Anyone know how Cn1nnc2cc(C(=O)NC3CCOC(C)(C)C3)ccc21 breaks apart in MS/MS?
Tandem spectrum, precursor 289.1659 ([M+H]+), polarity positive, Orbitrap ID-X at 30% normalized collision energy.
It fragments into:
strong (>30%): 95.085 [C7H11+] 160.051 [C8H6N3O+] 177.077 [C8H9N4O+]
medium (5-30%): 56.049 [C3H6N+] 69.070 [C5H9+] 233.104 [C11H13N4O2+] 289.166 [C15H21N4O2+]
weak (<5%): 67.054 [C5H7+] 106.065 [C7H8N+] 113.096 [C7H13O+] 132.044 178.061
